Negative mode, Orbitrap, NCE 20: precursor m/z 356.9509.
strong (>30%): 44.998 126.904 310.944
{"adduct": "[M+HCOO]-", "formula": "C8H10ClIN2O", "neutral_losses": "CH2O2 (formic acid from the adduct) to 310.944", "smiles": "c1c(NC(C)CO)ncc(Cl)c1I"}
